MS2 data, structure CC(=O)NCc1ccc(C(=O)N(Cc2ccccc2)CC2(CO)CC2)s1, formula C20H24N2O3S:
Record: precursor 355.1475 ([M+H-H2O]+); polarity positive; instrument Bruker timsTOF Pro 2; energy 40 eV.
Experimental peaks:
91.055 <1.00>; 182.028 <0.72>; 112.022 <0.54>; 201.037 <0.09>; 213.038 <0.06>; 163.060 <0.05>; 65.039 <0.02>; 163.023 <0.02>; 130.080 <0.02>
